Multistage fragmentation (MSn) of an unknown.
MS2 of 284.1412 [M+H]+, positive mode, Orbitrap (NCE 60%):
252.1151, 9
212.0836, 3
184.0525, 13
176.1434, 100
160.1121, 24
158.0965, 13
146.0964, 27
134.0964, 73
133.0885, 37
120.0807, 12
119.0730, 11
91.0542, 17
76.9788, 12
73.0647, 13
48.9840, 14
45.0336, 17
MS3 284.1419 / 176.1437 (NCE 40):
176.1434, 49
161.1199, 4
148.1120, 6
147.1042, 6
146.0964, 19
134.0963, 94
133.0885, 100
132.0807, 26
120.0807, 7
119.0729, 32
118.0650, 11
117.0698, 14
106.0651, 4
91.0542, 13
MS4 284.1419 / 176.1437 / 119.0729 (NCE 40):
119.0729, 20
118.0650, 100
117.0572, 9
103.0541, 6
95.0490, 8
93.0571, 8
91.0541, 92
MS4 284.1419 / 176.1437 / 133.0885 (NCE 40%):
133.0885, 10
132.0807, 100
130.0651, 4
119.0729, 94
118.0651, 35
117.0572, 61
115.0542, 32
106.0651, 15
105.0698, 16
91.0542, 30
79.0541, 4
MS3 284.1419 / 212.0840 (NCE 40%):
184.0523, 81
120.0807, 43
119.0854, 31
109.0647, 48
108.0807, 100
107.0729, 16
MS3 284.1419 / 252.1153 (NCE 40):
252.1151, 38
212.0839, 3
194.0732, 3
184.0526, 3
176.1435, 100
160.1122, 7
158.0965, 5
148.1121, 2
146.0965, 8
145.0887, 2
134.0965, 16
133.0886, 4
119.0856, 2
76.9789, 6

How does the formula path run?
C15H23ClNO2+, minus C3H5ClO2 gives C12H18N+, minus C3H7 gives C9H11N+
C15H23ClNO2+, minus C4H8O gives C11H15ClNO+
C15H23ClNO2+, minus CH4O gives C14H19ClNO+
Anyone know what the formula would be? C15H22ClNO2. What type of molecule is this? Anilides. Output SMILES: CCc1cccc(C)c1N(C(=O)CCl)C(C)COC. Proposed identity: S-Metolachlor.
